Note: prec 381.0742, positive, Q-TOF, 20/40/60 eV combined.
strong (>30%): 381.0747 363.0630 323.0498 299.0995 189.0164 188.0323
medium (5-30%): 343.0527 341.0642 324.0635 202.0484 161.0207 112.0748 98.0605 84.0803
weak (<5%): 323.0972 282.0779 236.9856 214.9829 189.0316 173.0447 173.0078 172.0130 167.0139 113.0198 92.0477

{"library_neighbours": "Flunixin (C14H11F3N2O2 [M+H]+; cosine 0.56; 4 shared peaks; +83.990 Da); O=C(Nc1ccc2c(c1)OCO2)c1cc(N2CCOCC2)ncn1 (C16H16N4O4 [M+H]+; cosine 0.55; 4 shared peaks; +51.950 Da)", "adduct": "[M+H]+", "formula": "C14H15F3N2O5S", "fragments": "363.0630 C14H14F3N2O4S+, 323.0498 C14H12FN2O4S+, 112.0748 C6H10NO+, 98.0605 C5H8NO+, 84.0803 C5H10N+", "neutral_losses": "H2O (water) to 363.0630", "smiles": "O=C(O)c1ccc(S(=O)(=O)NCC2(C)CCC(=O)N2)cc1C(F)(F)F"}
